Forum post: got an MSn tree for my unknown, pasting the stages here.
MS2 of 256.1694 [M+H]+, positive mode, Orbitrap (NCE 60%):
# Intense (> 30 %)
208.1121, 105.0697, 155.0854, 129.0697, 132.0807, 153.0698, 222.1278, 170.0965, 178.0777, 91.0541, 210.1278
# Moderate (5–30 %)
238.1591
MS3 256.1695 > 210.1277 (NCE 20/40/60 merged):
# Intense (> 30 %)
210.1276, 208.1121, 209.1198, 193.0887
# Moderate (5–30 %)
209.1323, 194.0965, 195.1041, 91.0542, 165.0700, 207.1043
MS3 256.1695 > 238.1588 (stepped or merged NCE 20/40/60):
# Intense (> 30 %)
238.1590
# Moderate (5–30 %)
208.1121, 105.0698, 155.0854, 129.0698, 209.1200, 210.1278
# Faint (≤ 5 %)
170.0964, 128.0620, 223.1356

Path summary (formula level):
C17H22NO+ -(C2H6O)-> C15H16N+
C17H22NO+ -(H2O)-> C17H20N+
Formula	C17H21NO
Name	UNII-3I7Q54OZV9
Smiles	Cc1cccc(C#CC2(O)CCCC3NCCC32)c1
